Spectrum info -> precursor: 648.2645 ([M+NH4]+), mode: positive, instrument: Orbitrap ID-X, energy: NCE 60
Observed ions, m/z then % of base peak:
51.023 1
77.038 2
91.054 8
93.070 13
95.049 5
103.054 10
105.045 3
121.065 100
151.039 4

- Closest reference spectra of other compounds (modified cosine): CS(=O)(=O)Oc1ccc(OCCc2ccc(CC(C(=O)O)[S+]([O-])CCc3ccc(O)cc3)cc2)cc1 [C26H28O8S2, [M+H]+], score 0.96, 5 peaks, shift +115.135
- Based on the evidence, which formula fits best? C32H38O13
- Label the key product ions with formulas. 121.065 C8H9O+; 103.054 C8H7+; 95.049 C6H7O+; 93.070 C7H9+; 91.054 C7H7+
- Substructure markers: 91.054 = benzyl/tropylium, 77.038 = phenyl
- Chemical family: Prenol lipids / Terpene glycosides
- NP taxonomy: Terpenoids > Monoterpenoids > Secoiridoid monoterpenoids
- What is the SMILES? CC=C1C(OC2OC(CO)C(O)C(O)C2O)OC=C(C(=O)OCCc2ccc(O)cc2)C1CC(=O)OCCc1ccc(O)cc1
- In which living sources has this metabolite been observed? Fraxinus ornus, Fraxinus griffithii, Fraxinus formosana
